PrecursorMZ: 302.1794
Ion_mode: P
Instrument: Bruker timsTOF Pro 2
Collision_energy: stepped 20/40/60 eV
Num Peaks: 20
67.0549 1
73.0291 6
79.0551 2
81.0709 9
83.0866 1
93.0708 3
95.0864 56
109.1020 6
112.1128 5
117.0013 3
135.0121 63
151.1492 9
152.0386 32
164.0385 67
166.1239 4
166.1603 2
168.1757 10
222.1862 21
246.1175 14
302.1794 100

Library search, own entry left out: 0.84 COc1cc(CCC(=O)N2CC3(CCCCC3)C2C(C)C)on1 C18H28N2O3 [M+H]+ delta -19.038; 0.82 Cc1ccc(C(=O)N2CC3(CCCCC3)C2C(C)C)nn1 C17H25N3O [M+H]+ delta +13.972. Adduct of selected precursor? [M+H]+. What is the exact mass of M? 301.1712. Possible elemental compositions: C13H21F2N5O (+2.3 ppm), C11H26F2N3O2P (-3.1 ppm), C15H27NO3S (+3.2 ppm), C12H26ClF2N3O (-3.7 ppm), C16H20FN5 (+6.1 ppm); 12 CHNOPSFCl formulas within 10 ppm. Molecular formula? C15H27NO3S. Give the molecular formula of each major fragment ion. 164.0385 C5H10NO3S+, 135.0121 C4H7O3S+, 95.0864 C7H11+. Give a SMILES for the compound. N1(C(=O)CCS(C)(=O)=O)CC2(CCCCC2)C1C(C)C.
